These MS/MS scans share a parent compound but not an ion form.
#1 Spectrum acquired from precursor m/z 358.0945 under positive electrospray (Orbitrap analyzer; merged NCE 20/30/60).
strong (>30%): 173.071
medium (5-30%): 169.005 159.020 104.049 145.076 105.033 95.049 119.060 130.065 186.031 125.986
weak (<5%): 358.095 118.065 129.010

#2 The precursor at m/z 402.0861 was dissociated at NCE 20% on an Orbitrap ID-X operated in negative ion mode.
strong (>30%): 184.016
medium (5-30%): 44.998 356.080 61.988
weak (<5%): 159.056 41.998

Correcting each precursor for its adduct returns 357.0872 from 358.0945 as [M+H]+; 357.0879 from 402.0861 as [M+HCOO]-.
Q: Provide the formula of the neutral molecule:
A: C18H16ClN3O3
Q: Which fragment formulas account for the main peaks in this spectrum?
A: from the [M+HCOO]- precursor, 356.080 C18H15ClN3O3-; 184.016 C8H7ClNO2-; 159.056 C9H7N2O-
Q: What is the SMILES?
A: COc1cc(Cl)cc(C(=O)NCCc2nnc(-c3ccccc3)o2)c1
